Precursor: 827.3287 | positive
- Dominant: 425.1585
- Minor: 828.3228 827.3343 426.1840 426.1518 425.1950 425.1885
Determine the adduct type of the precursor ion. [2M+Na]+. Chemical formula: C23H22N4O3. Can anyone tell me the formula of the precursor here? C46H44N8NaO6+. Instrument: Bruker timsTOF Pro 2. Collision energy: 20 eV. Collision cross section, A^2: 284.1.
